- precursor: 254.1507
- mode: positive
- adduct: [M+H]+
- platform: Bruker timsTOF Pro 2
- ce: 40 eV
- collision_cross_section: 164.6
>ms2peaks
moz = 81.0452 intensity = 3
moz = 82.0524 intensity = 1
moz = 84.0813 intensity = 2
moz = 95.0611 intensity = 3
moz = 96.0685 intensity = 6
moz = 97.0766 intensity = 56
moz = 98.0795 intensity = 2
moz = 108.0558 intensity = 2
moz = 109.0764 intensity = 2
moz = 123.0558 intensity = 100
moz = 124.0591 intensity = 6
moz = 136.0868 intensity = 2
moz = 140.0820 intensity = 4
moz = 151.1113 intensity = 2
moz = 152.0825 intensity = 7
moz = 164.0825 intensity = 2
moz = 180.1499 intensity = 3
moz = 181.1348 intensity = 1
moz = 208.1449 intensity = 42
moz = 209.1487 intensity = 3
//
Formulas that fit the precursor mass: C9H20FN3O4 (-1.4 ppm), C12H19N3O3 (+3.1 ppm), C12H19F4N (-7.7 ppm); 8 CHNOPSFCl formulas within 10 ppm
Assigned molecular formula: C12H19N3O3
Fragmentation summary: 208.1449 C11H18N3O+; 123.0558 C6H7N2O+; 97.0766 C5H9N2+
Identify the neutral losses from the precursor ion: CH2O2 (formic acid (or H2O + CO)) to 208.1449
Identify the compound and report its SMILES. CCCCC(NC(=O)c1cc(C)nn1C)C(=O)O
